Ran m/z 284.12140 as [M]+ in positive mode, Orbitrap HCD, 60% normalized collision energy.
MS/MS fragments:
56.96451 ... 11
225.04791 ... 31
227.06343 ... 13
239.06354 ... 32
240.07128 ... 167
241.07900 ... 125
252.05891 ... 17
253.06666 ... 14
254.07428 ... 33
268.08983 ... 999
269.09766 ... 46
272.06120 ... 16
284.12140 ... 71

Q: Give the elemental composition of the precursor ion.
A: C16H18N3S+
Q: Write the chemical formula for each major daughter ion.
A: 269.09766 C15H15N3S+, 268.08983 C15H14N3S+, 254.07428 C14H12N3S+, 241.07900 C14H13N2S+, 240.07128 C14H12N2S+
Q: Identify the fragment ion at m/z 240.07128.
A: C14H12N2S+
Q: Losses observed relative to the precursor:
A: CH3 (a methyl radical) to 269.09766
Q: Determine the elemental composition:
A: C16H18N3S+
Q: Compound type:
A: Benzothiazines
Q: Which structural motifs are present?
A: aniline nitrogen; benzene ring
Q: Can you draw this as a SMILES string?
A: CN(C)c1ccc2nc3ccc(=[N+](C)C)cc-3sc2c1
